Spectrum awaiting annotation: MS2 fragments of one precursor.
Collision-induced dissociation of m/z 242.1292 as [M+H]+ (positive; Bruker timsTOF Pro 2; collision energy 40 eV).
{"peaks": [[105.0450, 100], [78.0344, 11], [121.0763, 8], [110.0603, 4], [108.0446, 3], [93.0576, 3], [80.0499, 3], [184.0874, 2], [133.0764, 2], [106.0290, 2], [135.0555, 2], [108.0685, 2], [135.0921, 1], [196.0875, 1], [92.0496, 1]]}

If [M+H]+ is correct, the neutral compound is 242.1292 - 1.0073 = 241.1219 Da.
Within 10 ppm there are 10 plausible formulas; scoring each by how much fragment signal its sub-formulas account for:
C14H15N3O +1.7 ppm, 92%
C11H16FN3O2 -3.0 ppm, 90%
C7H12FN9 +8.1 ppm, 85%
Fragment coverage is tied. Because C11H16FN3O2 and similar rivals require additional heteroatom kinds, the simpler C14H15N3O is chosen (+1.7 ppm; RDBE 9).
Explaining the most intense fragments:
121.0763 C7H9N2+, loss of C7H7NO
108.0446 C6H6NO+, loss of C8H10N2
105.0450 C6H5N2+, loss of C8H11NO
78.0344 C5H4N+, loss of C9H12N2O
Our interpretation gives N-ethyl-N-(2-methylpyridin-3-yl)pyridine-3-carboxamide (C14H15N3O): CCN(C(=O)c1cccnc1)c1cccnc1C
Heads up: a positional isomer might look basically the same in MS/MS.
